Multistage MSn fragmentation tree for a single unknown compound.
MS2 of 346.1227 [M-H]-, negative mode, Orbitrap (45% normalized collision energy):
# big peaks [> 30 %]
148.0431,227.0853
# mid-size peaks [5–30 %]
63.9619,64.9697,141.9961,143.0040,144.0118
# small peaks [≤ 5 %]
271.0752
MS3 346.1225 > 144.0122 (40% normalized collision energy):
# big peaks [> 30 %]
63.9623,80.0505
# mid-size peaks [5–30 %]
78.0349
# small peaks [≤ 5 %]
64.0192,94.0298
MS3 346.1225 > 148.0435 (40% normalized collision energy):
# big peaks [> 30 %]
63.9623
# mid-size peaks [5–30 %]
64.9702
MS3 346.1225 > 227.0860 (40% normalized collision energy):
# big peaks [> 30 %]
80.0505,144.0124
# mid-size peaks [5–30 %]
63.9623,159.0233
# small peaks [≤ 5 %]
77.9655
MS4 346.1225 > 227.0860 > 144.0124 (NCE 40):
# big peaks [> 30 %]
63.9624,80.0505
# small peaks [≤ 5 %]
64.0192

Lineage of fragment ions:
C17H20N3O3S- -(C12H14N2O)-> C5H6NO2S-
C17H20N3O3S- -(C12H10N2O)-> C5H10NO2S-
C17H20N3O3S- -(C7H5NO)-> C10H15N2O2S- -(C5H9N)-> C5H6NO2S-
{"formula": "C17H21N3O3S", "smiles": "Cn1cc(S(=O)(=O)N2CCCCC2)cc1C(=O)Nc1ccccc1", "name": "1-METHYL-N-PHENYL-4-(PIPERIDINE-1-SULFONYL)-1H-PYRROLE-2-CARBOXAMIDE"}
